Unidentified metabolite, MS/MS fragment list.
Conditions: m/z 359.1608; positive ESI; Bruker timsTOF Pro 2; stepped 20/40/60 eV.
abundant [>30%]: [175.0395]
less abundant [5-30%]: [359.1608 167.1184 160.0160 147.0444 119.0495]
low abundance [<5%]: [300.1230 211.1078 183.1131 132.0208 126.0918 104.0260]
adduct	[M+H]+
precursor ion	C19H23N2O5+
fragments	175.0395 C10H7O3+, 167.1184 C9H15N2O+, 147.0444 C9H7O2+, 126.0918 C7H12NO+, 119.0495 C8H7O+
formula	C19H22N2O5
rdbe	10
smiles	CNC(=O)C12CCOCC1CN(C(=O)c1coc3ccc(OC)cc13)C2
